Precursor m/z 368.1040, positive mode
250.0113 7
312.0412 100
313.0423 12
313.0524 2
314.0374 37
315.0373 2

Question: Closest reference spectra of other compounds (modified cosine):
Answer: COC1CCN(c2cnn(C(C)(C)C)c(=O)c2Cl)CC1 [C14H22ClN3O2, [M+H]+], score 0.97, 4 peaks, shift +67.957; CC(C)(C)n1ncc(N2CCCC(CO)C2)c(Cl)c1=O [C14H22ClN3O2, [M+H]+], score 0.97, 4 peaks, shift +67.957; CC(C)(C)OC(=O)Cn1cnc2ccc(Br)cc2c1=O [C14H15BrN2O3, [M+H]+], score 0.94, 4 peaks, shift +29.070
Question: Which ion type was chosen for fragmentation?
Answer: [M+Na]+
Question: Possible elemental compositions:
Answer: C16H21ClFNO4 (+1.3 ppm), C12H19F4N3O2S (+4.0 ppm), C10H19F3N5O3P (-8.6 ppm), C11H17FN7O3P (+9.6 ppm); 71 CHNOPSFCl formulas within 10 ppm
Question: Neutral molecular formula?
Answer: C16H21ClFNO4
Question: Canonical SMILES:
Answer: CC(C)OCC(=O)Nc1ccc(F)c(C(=O)OC(C)(C)C)c1Cl
Question: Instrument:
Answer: Bruker timsTOF Pro 2
Question: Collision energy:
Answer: 20 eV
Question: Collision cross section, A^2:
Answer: 187.7
